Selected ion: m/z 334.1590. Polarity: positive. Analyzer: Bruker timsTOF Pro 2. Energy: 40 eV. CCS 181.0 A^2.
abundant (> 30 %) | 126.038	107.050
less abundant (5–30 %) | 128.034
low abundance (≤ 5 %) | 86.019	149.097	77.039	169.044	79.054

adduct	[M+H]+
diagnostic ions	77.039 = phenyl
formula	C17H23N3O2S
smiles	N(Cc1nc(C)c(C)s1)C(=O)NCc1ccccc1OC(C)C
